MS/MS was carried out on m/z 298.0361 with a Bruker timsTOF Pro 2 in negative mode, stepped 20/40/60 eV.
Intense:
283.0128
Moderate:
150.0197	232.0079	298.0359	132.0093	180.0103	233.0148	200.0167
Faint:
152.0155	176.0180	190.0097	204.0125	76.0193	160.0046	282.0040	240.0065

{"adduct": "[M-H]-", "formula": "C13H11F2NO3S", "smiles": "COc1ccc(NC(=O)c2ccsc2)cc1OC(F)F", "name": "N-[3-(difluoromethoxy)-4-methoxyphenyl]thiophene-3-carboxamide"}
